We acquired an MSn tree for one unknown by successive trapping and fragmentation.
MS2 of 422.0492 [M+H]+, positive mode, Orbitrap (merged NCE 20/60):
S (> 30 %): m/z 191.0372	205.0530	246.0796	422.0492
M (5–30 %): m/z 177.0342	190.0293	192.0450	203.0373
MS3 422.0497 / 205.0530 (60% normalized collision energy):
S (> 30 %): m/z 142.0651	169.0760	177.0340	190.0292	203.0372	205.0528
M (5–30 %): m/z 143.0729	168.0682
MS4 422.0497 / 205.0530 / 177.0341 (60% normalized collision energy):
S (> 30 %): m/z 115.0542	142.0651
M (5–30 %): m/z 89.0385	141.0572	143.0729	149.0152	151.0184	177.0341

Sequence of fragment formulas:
C19H18Cl2N3O2S+, minus C8H8ClNO2S gives C11H10ClN2+, minus CH2N gives C10H8ClN+
1. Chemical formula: C19H17Cl2N3O2S
2. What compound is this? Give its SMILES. O=S(=O)(c1ccc(Cl)cc1)N1CCN(c2ccnc3cc(Cl)ccc23)CC1
